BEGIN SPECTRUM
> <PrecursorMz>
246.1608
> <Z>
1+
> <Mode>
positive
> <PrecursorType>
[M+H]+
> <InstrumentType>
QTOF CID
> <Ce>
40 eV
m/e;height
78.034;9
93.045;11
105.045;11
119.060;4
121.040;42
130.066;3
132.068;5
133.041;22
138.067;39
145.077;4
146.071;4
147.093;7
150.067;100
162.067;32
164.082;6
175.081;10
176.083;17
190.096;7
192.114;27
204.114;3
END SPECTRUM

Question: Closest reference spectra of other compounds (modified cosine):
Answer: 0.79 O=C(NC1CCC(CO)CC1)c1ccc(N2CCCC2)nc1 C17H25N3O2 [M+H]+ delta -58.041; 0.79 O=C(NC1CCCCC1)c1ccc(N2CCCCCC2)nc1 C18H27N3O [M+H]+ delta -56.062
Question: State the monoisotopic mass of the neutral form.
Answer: 245.1528
Question: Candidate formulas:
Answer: C14H19N3O (+2.9 ppm), C12H24NO2P (-3.8 ppm), C13H24ClNO (-4.6 ppm), C9H19F4N3 (+8.2 ppm), C7H16FN9 (+9.2 ppm); 6 CHNOPSFCl formulas within 10 ppm
Question: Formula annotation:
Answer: C14H19N3O
Question: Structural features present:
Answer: amide; pyridine
Question: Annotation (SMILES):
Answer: NC(=O)c1ccnc(N(CC2CC2)CC2CC2)c1
